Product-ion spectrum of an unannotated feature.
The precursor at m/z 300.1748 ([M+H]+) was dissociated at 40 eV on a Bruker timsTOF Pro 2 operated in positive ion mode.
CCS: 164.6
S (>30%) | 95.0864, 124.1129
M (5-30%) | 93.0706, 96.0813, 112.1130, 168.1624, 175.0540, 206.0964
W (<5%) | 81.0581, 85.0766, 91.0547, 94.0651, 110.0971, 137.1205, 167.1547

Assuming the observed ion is [M+H]+, M is 300.1748 - 1.0073 = 299.1675 Da.
Only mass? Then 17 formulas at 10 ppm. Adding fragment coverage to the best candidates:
C12H19F2N7 +1.7 ppm, 100%
C14H25N3O2S +2.6 ppm, 100%
C16H26ClNO2 +7.7 ppm, 96%
C15H26NO3P +8.3 ppm, 96%
C14H25N3O2S or C12H19F2N7? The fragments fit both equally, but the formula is C14H25N3O2S (+2.6 ppm, RDBE 4).
MS2 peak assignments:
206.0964 C7H16N3O2S+, loss of C7H10
124.1129 C8H14N+, loss of C6H12N2O2S
112.1130 C7H14N+, loss of C7H12N2O2S
96.0813 C6H10N+, loss of C8H16N2O2S
95.0864 C7H11+, loss of C7H15N3O2S
Annotated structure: 4-({1-methyl-1,4-diazaspiro[5.5]undecan-4-yl}sulfonyl)butanenitrile (C14H25N3O2S), CN1CCN(S(=O)(=O)CCCC#N)CC12CCCCC2
